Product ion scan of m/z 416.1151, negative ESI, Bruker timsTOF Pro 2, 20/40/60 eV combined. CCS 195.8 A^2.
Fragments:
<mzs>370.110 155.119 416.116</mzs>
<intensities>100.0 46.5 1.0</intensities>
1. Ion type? [M+HCOO]-
2. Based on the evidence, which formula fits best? C17H23Cl2N3O2
3. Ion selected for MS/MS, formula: C18H24Cl2N3O4-
4. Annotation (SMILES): CC(=O)NCC1CCCN(C(=O)NC(C)c2cc(Cl)ccc2Cl)C1
5. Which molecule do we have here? N-[(1S)-1-(2,5-dichlorophenyl)ethyl]-3-(acetamidomethyl)piperidine-1-carboxamide
